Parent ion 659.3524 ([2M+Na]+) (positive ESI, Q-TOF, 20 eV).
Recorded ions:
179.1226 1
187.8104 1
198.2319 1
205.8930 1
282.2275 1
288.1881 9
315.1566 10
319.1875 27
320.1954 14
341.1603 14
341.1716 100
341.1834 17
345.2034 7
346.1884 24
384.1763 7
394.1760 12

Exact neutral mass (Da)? 318.1804
Suggest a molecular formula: C15H22N6O2
Hydrogen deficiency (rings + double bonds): 8
